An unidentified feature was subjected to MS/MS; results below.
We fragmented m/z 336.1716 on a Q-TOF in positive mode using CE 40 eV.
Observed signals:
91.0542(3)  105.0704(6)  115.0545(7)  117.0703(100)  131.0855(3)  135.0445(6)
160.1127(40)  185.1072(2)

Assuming [M+H]+, subtracting the adduct gives 336.1716 - 1.0073 = 335.1643 Da for the neutral.
36 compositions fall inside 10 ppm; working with C20H21N3O2 (+2.8 ppm; RDBE 12).
Product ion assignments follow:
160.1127 C11H14N+, loss of C9H8N2O2
117.0703 C9H9+, loss of C11H13N3O2
115.0545 C9H7+, loss of C11H15N3O2
105.0704 C8H9+, loss of C12H13N3O2
Possible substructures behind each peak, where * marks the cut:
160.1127 *CN1CCCc2ccccc2C1
Note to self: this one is COc1ccc(-c2nc(CN3CCCc4ccccc4C3)no2)cc1, C20H21N3O2.
